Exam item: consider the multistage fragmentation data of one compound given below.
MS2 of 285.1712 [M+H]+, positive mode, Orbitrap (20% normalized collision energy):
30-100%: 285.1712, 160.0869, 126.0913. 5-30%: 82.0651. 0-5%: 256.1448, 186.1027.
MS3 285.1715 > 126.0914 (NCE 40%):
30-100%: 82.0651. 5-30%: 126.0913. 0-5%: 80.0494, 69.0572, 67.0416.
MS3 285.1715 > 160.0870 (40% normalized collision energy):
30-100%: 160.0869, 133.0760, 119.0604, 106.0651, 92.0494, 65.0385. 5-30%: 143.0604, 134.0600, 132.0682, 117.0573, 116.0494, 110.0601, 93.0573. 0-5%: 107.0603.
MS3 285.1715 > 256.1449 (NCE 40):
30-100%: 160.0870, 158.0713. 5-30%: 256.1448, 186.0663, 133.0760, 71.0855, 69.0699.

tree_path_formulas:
C16H21N4O+ -(C9H9N3)-> C7H12NO+
C16H21N4O+ -(C7H11NO)-> C9H10N3+
C16H21N4O+ -(CH3N)-> C15H18N3O+
FORMULA: C16H20N4O
SMILES: O=C(CCC1CCNC1)Nc1ccc(-n2cccn2)cc1
